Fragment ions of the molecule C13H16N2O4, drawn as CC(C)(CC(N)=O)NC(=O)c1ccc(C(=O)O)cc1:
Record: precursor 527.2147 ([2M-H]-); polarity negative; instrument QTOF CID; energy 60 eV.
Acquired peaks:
strong (>30%): 160.077 [C10H10NO-] 120.046 [C7H6NO-]
medium (5-30%): 263.104 [C13H15N2O4-] 119.050 204.067 [C11H10NO3-] 201.102 [C12H13N2O-]
weak (<5%): 164.035 [C8H6NO3-] 121.030 [C7H5O2-] 219.115 [C12H15N2O2-]
CCS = 219.5
